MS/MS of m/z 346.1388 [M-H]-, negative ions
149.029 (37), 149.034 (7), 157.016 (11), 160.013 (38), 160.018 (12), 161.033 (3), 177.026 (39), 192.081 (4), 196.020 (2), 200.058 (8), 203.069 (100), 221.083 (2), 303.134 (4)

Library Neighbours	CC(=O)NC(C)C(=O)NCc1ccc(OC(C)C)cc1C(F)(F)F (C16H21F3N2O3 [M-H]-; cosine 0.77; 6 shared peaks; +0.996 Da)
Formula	C15H20F3N3O3
Groups	amide; urea; benzene ring; trifluoromethyl
Smiles	CC(C)Oc1ccc(CNC(=O)C(C)NC(N)=O)c(C(F)(F)F)c1
Instrument	Bruker timsTOF Pro 2
Collision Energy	40 eV
Ccs	184.6
